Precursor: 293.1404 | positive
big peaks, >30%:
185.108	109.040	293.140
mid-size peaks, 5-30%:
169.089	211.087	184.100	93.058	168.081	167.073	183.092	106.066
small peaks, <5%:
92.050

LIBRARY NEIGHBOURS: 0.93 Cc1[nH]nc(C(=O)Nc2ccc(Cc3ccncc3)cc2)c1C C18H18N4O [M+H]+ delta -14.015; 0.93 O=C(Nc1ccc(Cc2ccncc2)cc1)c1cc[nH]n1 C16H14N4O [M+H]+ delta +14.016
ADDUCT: [M+H]+
NEUTRAL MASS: 292.1324
CANDIDATE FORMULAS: C17H16N4O (+2.4 ppm), C17H24S2 (+4.0 ppm), C12H16F4N4 (+6.9 ppm); 25 CHNOPSFCl formulas within 10 ppm
FORMULA: C17H16N4O
FRAGMENTS: 185.108 C12H13N2+, 169.089 C12H11N+, 109.040 C5H5N2O+
SMILES: Cc1c[nH]nc1C(=O)Nc1ccc(Cc2ccncc2)cc1
INSTRUMENT: Bruker timsTOF Pro 2
COLLISION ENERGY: stepped 20/40/60 eV
CCS: 183.1
